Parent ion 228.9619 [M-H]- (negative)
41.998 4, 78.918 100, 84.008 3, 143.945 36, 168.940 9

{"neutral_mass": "229.9691", "formula": "C7H7BrN2O2", "fragments": "168.940 C5H2BrN2-; 78.918 Br-; 41.998 CNO-", "name": "Mukanadin C", "smiles": "O=C1NCC(O)n2cc(Br)cc21", "main_family": "Agelasidae", "instrument": "Orbitrap ID-X", "collision_energy": "60% (normalized)"}
